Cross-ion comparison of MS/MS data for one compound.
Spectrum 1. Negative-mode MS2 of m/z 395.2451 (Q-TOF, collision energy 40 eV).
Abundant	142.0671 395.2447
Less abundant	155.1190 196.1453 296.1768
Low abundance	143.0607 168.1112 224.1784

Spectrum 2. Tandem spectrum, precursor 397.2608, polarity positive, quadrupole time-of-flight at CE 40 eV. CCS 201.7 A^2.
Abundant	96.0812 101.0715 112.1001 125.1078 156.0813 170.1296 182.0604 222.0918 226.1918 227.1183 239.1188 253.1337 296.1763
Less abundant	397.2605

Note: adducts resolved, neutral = 396.2524 from 395.2451 as [M-H]-, 396.2535 from 397.2608 as [M+H]+.
What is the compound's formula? C23H32N4O2
Which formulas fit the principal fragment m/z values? from the [M-H]- precursor, 296.1768 C18H22N3O-; 196.1453 C10H18N3O-; 155.1190 C8H15N2O-; 142.0671 C10H8N-
Write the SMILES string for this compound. CC(C)(C)NC(=O)CN1CCCN(CC(=O)Nc2cccc3ccccc23)CC1
Which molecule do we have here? N-tert-butyl-2-(4-{[(naphthalen-1-yl)carbamoyl]methyl}-1,4-diazepan-1-yl)acetamide
